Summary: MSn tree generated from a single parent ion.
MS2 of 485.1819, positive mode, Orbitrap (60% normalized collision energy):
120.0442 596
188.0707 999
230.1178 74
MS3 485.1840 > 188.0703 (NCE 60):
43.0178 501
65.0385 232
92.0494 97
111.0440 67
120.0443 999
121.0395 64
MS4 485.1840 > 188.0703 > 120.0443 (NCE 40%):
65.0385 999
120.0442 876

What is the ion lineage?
C27H25N4O5+ -(C16H15N3O3)-> C11H10NO2+
Question: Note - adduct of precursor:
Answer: [M+H]+
Question: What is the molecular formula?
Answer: C27H24N4O5
Question: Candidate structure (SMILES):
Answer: c1c(-c2cc3c(=O)n(Cc4nc(-c5ccc(OC(C)C)cc5)oc4C)ccn3n2)ccc2c1OCO2
